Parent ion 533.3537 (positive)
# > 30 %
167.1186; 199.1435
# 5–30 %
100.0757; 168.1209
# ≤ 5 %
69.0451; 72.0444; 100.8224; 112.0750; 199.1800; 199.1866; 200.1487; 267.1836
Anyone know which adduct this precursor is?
[2M+H]+
Neutral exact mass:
266.1743
Q: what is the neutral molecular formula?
C13H22N4O2
Can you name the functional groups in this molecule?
amide; methoxy; tertiary amine; pyrrolidine; imidazole
Which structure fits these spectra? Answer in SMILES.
C(CN1CC(OC)CC1c1ncc[nH]1)C(=O)N(C)C
Identify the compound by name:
3-[(4R)-2-(1H-imidazol-2-yl)-4-methoxypyrrolidin-1-yl]-N,N-dimethylpropanamide
Instrument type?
Bruker timsTOF Pro 2
CE:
60 eV
Collision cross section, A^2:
276.1
